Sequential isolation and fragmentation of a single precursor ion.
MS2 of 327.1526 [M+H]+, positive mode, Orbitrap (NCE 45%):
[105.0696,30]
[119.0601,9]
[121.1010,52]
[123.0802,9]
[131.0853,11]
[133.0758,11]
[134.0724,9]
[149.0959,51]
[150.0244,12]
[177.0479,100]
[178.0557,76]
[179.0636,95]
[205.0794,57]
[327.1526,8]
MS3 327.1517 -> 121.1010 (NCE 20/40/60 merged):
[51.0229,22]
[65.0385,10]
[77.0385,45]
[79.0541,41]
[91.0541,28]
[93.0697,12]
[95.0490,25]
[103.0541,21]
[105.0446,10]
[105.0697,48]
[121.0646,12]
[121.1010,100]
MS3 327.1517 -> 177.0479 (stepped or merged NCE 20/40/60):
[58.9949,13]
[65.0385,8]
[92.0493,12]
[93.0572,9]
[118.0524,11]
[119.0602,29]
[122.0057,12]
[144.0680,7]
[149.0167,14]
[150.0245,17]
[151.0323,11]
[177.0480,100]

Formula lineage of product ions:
C19H23N2OS+ -(C10H10N2OS)-> C9H13+
C19H23N2OS+ -(C10H14O)-> C9H9N2S+
1. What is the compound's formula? C19H22N2OS
2. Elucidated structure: CCn1c(SCCOc2ccc(C)c(C)c2)nc2ccccc21
